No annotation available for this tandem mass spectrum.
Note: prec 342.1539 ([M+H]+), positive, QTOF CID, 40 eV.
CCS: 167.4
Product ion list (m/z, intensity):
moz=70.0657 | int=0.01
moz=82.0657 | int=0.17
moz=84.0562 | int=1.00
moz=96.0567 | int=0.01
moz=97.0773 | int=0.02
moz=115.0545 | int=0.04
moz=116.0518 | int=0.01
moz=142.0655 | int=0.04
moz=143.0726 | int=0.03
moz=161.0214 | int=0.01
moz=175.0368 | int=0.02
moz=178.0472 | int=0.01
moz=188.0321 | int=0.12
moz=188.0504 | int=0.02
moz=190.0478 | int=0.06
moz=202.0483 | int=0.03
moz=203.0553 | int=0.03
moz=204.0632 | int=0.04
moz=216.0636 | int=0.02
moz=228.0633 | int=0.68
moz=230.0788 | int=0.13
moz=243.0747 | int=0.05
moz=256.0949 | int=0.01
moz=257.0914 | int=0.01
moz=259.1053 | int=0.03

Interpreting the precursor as [M+H]+ gives M = 342.1539 - 1.0073, i.e. 341.1466 Da.
Of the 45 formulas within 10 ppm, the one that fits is C15H18F3N5O (+0.8 ppm, RDBE 8).
Given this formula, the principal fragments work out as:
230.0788 C11H11F3NO+, loss of C4H8N4
228.0633 C11H9F3NO+, loss of C4H10N4
188.0321 C8H5F3NO+, loss of C7H14N4
84.0562 C3H6N3+, loss of C12H13F3N2O
82.0657 C5H8N+, loss of C10H11F3N4O
Structural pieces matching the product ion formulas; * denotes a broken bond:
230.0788 *C1CCN(c2cccc(OC(F)(F)F)c2)C1
228.0633 *C1CCN(c2cccc(OC(F)(F)F)c2)C1
84.0562 *c1cnnn1C
Verdict: N-[(1-methyl-1H-1,2,3-triazol-5-yl)methyl]-1-[3-(trifluoromethoxy)phenyl]pyrrolidin-3-amine, formula C15H18F3N5O, SMILES Cn1nncc1CNC1CCN(c2cccc(OC(F)(F)F)c2)C1.
